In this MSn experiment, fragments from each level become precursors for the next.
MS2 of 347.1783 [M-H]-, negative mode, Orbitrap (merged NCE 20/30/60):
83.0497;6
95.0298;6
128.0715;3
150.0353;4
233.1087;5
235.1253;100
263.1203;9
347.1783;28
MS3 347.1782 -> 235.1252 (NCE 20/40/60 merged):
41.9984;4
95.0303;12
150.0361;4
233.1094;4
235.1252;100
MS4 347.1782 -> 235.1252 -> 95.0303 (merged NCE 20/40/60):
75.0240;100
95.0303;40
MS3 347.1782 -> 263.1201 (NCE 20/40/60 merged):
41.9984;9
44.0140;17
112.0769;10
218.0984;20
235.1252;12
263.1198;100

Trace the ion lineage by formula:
C19H24FN2O3- -(C6H8O2)-> C13H16FN2O- -(C7H12N2O)-> C6H4F-
C19H24FN2O3- -(C5H8O)-> C14H16FN2O2-
Write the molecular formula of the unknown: C19H25FN2O3
Deduced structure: O=C(NCc1ccc(F)cc1)C1CCN(C(=O)C2(O)CCCC2)CC1
